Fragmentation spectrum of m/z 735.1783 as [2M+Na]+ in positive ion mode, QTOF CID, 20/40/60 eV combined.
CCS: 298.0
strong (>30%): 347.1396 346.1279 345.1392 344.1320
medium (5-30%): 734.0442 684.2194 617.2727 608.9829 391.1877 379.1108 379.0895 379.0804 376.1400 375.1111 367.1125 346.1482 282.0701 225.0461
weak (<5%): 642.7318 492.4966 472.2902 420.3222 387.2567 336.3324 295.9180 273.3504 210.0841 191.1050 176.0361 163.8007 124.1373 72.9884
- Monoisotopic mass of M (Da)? 356.0943
- Determine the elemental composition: C17H16N4O3S
- Candidate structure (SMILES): c1cc(NC(=O)c2nn(-c3ccccc3)nc2C)cc(S(C)(=O)=O)c1
